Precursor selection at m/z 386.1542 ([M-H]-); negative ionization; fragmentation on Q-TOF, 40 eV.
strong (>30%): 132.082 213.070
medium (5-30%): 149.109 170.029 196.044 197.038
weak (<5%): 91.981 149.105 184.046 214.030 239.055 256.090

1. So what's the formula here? C20H25N3O3S
2. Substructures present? sulfonamide, urea, benzene ring
3. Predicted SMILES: CNS(=O)(=O)c1ccc(C(C)NC(=O)NC2(C)Cc3ccccc3C2)cc1
